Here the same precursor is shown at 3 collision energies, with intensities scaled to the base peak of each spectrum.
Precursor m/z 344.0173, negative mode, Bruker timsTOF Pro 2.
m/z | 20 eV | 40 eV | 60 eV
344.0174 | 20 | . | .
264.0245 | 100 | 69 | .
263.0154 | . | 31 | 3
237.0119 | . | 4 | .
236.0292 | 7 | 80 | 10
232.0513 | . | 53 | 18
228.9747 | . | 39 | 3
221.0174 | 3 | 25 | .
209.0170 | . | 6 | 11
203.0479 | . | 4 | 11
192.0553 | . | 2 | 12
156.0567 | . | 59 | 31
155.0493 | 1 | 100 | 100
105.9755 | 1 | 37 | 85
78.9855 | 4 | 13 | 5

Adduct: [M-H]-
Fragments: 264.0245 C14H6N3OS-, 236.0292 C13H6N3S-, 228.9747 C7H5N2O3S2-, 156.0567 C9H6N3-, 78.9855 CH3O2S-
Formula: C15H11N3O3S2
Smiles: CS(=O)(=O)c1cc(-c2nc(-c3cccc4[nH]ccc34)no2)cs1
